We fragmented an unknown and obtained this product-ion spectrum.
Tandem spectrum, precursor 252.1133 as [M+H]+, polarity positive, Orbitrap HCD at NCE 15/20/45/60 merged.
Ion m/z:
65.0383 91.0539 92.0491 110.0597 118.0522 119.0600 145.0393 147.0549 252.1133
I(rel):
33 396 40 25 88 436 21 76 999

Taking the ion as [M+H]+, the neutral mass is 252.1133 - 1.0073 = 251.1060 Da.
How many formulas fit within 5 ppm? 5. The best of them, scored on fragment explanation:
C7H15ClFN7 -0.5 ppm, 19%
C15H13N3O +0.6 ppm, 100%
C7H14F5N3O +1.3 ppm, 0%
C7H17N5O3S +3.2 ppm, 5%
C12H14FN3O2 -3.9 ppm, 100%
Rather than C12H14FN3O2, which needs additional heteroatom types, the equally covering C15H13N3O is selected (+0.6 ppm, RDBE 11).
Interpreting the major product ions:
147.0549 C8H7N2O+, loss of C7H7N
119.0600 C7H7N2+, loss of C8H7NO
118.0522 C7H6N2+, loss of C8H8NO
91.0539 C7H7+, loss of C8H7N3O; benzyl/tropylium
Formula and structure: C15H13N3O; O=C(NCc1ccccc1)c1c[nH]c2ncccc12
